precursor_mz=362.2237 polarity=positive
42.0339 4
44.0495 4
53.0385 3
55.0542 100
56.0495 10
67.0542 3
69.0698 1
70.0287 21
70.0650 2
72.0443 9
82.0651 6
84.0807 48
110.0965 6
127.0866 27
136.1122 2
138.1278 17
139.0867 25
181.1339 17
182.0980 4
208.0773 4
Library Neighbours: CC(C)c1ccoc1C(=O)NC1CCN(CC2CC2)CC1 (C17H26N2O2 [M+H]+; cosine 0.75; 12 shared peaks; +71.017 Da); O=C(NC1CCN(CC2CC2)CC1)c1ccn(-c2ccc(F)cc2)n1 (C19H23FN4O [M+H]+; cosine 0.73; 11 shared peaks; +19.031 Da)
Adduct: [M+H]+
Formula: C20H28FN3O2
Precursor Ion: C20H29FN3O2+
Diagnostic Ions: 84.0807 = tetrahydropyridinium (piperidine type)
Smiles: O=C(NC1CCN(CC2CC2)CC1)N1CCOC(c2cccc(F)c2)C1
Instrument: Orbitrap ID-X
Collision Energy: NCE 60
